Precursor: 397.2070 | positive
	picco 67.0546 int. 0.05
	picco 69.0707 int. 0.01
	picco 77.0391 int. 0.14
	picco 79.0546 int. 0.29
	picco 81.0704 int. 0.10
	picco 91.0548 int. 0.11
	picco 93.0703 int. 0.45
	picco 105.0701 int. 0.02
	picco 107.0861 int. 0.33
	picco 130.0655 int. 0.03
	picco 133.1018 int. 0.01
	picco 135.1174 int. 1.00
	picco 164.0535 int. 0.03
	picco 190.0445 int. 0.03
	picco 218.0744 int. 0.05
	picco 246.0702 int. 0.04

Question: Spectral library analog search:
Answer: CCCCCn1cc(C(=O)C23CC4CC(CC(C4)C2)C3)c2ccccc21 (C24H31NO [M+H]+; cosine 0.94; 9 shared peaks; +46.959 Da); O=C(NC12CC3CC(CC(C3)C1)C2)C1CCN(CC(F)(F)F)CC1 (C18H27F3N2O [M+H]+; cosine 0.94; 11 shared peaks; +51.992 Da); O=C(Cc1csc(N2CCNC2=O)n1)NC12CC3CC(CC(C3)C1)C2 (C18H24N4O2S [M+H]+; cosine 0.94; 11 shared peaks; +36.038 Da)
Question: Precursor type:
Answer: [M+H]+
Question: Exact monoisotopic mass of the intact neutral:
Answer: 396.1984
Question: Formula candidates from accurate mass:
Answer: C17H23F3N8 (-0.1 ppm), C18H31ClF2N2O3 (+1.5 ppm), C22H28N4OS (+3.4 ppm), C24H26F2N2O (-4.0 ppm), C16H31Cl2FN6 (+6.5 ppm); 81 CHNOPSFCl formulas within 10 ppm
Question: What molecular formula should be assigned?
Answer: C22H28N4OS
Question: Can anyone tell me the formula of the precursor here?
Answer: C22H29N4OS+
Question: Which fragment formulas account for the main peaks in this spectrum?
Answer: 218.0744 C11H12N3S+, 135.1174 C10H15+, 107.0861 C8H11+, 93.0703 C7H9+, 91.0548 C7H7+, 81.0704 C6H9+, 79.0546 C6H7+, 77.0391 C6H5+
Question: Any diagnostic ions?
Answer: 91.0548 = benzyl/tropylium; 77.0391 = phenyl
Question: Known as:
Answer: N-(adamantan-1-yl)-2-{[4-(2-ethylphenyl)-4H-1,2,4-triazol-3-yl]sulfanyl}acetamide
Question: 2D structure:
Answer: c1cccc(-n2cnnc2SCC(=O)NC23CC4CC(CC(C4)C2)C3)c1CC
Question: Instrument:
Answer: Bruker timsTOF Pro 2
Question: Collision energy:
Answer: 60 eV
Question: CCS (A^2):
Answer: 204.2
